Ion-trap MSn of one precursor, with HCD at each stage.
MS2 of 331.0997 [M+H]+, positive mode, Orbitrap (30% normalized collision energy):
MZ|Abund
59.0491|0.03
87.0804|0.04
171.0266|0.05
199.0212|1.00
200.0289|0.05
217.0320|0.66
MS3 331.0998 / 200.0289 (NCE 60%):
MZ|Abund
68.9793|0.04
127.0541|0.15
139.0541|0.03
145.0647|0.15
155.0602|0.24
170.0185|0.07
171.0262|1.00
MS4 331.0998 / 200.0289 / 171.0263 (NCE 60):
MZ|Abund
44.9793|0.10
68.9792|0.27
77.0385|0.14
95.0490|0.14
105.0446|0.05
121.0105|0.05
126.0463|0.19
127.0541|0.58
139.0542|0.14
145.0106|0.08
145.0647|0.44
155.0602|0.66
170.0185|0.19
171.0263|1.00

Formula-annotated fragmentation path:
C18H19O4S+, minus C6H11O3 gives C12H8OS+, minus CHO gives C11H7S+
formula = C18H18O4S
smiles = c1(OC(C)(C)C(=O)OCC)cccc2c3ccccc3[s+]([O-])c12
